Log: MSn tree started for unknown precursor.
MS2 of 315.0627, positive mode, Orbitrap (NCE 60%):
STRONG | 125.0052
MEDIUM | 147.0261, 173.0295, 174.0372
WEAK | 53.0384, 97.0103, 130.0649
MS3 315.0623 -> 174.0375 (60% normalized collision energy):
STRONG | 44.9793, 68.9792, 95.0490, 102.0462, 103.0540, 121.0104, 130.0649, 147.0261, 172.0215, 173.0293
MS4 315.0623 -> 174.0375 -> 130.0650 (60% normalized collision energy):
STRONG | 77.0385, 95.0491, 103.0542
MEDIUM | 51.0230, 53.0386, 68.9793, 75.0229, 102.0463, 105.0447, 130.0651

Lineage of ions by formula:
C16H15N2OS2+ -(C6H7NOS)-> C10H8NS+ -(CS)-> C9H8N+
1. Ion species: [M+H]+
2. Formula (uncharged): C16H14N2OS2
3. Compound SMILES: Cc1ccc(C(=O)NCc2cncc(-c3cccs3)c2)s1
